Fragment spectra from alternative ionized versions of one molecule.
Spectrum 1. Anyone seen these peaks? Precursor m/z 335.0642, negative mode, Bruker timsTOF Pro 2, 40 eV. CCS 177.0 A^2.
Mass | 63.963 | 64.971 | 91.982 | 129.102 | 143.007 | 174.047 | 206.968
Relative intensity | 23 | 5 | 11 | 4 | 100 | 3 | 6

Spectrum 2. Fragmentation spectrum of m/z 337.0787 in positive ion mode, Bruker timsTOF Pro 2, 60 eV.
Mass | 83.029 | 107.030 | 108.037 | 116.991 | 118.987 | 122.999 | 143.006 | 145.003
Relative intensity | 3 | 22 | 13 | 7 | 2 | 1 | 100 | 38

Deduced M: 336.0715 from 335.0642 as [M-H]-; 336.0714 from 337.0787 as [M+H]+.
FORMULA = C13H18ClFN2O3S
FRAGMENTS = from the [M-H]- precursor, 206.968 C7H5ClFO2S-; 143.007 C7H5ClF-; 91.982 CH2NO2S-; 64.971 HO2S-; 63.963 O2S-
SMILES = CC(C)(C)NC(=O)CNS(=O)(=O)Cc1ccc(F)c(Cl)c1
